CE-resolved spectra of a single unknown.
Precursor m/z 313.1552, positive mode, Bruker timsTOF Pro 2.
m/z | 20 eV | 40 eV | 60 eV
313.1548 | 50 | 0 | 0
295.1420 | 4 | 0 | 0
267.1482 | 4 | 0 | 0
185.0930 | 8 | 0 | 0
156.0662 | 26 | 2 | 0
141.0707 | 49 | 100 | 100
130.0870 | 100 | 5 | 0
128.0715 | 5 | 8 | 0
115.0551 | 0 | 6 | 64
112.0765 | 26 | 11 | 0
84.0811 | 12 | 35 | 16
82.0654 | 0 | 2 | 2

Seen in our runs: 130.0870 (C6H12NO2+) tops the low-energy scan, 141.0707 (C11H9+) tops the high-energy scan.
adduct	[M+H]+
fragments	156.0662 C7H10NO3+; 141.0707 C11H9+; 130.0870 C6H12NO2+; 112.0765 C6H10NO+; 84.0811 C5H10N+
formula	C18H20N2O3
smiles	CC1(C(=O)O)CCN(C(=O)NCc2ccc3ccccc3c2)C1
